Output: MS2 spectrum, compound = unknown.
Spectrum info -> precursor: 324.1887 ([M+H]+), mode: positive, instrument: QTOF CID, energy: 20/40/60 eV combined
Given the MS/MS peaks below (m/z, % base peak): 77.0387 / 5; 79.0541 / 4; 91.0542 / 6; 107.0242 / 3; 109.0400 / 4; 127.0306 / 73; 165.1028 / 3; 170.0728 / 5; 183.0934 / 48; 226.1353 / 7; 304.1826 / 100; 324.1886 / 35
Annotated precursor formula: C17H24F2N3O+
Can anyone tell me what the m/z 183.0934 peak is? C9H12FN2O+
NEUTRAL_LOSSES: FH (hydrogen fluoride) to 304.1826
Based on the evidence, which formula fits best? C17H23F2N3O
Structural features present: amide, pyrrolidine, pyrazole
Structure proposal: CC(C)Cn1cc(C(F)F)c(C(=O)N2CC3CC=CCC3C2)n1
